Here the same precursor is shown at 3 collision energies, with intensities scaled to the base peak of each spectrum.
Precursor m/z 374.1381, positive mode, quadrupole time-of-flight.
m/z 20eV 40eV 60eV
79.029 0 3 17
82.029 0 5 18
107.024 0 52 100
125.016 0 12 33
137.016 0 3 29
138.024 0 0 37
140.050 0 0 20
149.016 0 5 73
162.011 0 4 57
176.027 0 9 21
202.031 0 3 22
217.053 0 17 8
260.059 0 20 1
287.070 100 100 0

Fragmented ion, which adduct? [M+H]+
Annotate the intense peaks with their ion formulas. 287.070 C14H12ClN4O+, 176.027 C10H7ClN+, 162.011 C9H5ClN+, 149.016 C9H6Cl+, 138.024 C8H7Cl+, 137.016 C8H6Cl+, 125.016 C7H6Cl+
What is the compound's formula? C18H20ClN5O2
Structure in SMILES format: C(CNc1ncnc2onc(C)c12)(c1cccc(Cl)c1)N1CCOCC1
What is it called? N-[2-(3-chlorophenyl)-2-(morpholin-4-yl)ethyl]-3-methyl-[1,2]oxazolo[5,4-d]pyrimidin-4-amine
